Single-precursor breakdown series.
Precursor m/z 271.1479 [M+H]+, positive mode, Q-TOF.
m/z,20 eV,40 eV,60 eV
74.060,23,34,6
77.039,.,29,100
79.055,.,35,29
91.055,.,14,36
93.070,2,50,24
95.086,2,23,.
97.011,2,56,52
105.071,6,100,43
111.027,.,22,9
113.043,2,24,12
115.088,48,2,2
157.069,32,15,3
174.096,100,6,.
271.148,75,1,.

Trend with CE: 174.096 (C8H16NOS+) dominant early, 77.039 (C6H5+) dominant late.
{"formula": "C13H22N2O2S", "smiles": "O=C(NCC1CC1)NC1CCOC2(CCSC2)C1"}
